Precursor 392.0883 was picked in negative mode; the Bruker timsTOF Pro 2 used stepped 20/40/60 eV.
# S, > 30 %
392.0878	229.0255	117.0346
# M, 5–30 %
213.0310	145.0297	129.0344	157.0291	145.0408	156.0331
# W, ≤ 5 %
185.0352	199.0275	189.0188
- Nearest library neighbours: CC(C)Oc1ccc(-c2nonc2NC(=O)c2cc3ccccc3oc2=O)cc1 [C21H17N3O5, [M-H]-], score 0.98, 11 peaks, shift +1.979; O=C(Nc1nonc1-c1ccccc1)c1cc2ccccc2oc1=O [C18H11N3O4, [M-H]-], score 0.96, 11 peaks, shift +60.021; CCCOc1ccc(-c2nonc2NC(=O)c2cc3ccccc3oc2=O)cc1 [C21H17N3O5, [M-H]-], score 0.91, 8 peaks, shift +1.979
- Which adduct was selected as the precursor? [M-H]-
- What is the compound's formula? C20H15N3O6
- Write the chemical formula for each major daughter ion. 229.0255 C11H5N2O4-, 145.0297 C9H5O2-, 117.0346 C8H5O-
- Structure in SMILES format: c1cc(OC)c(OC)cc1-c1nonc1NC(=O)c1cc2ccccc2oc1=O
